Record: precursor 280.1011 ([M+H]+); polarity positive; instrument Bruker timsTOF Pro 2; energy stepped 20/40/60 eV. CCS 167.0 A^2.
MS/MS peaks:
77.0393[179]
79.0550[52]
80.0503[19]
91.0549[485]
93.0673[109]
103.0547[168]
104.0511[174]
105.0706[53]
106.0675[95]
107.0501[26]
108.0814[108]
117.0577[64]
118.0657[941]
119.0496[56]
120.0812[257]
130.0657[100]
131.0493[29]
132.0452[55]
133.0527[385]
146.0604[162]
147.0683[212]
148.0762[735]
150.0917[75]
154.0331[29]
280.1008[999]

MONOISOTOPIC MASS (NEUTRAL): 279.0929
Which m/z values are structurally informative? 77.0393 = phenyl
Top-ranked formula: C14H17NO3S
Molecular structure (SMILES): CN(Cc1csc2ccccc12)CC(C)(O)C(=O)O
What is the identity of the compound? 3-{[(1-benzothiophen-3-yl)methyl](methyl)amino}-2-hydroxy-2-methylpropanoic acid
